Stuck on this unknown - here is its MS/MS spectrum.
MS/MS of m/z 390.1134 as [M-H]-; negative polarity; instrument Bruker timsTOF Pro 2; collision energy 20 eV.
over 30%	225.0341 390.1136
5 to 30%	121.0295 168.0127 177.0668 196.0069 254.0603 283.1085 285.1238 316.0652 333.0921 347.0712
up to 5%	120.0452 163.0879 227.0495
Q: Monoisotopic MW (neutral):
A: 391.1202
Q: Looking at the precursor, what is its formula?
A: C18H20N3O5S-
Q: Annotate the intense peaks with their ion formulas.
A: 347.0712 C16H15N2O5S-, 333.0921 C16H17N2O4S-, 316.0652 C16H14NO4S-, 283.1085 C16H15N2O3-, 225.0341 C9H9N2O3S-, 196.0069 C8H6NO3S-, 177.0668 C9H9N2O2-, 168.0127 C7H6NO2S-
Q: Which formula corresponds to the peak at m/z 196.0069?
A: C8H6NO3S-
Q: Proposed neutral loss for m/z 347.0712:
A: C2H5N
Q: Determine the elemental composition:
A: C18H21N3O5S
Q: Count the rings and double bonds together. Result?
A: 10
Q: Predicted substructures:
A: sulfonamide, urea, benzene ring
Q: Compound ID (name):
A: 3-[(1,3-dioxaindan-5-yl)methyl]-3-methyl-1-{[4-(methylsulfamoyl)phenyl]methyl}urea
Q: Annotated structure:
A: CNS(=O)(=O)c1ccc(CNC(=O)N(C)Cc2ccc3c(c2)OCO3)cc1
